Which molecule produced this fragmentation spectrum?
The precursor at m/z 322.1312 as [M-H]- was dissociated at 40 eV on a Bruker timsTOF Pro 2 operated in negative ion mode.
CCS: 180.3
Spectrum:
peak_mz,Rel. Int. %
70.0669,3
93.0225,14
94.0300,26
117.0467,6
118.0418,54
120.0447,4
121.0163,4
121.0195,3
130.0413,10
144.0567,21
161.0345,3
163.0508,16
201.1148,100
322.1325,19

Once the [M-H]- adduct is accounted for, M = 322.1312 + 1.0073 = 323.1385 Da.
34 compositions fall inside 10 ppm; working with C17H17N5O2 (+0.8 ppm; RDBE 12).
My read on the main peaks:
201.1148 C11H13N4-, loss of C6H3NO2
163.0508 C8H7N2O2-, loss of C9H9N3
144.0567 C8H6N3-, loss of C9H10N2O2
118.0418 C6H4N3-, loss of C11H12N2O2
94.0300 C5H4NO-, loss of C12H12N4O
Give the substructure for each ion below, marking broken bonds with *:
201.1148 *N1CCCN(c2ncccc2C#N)CC1
118.0418 *N(*)c1ncccc1C#N
94.0300 *c1ccc(O)nc1
Formula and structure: C17H17N5O2; N#Cc1cccnc1N1CCCN(C(=O)c2ccc(O)nc2)CC1
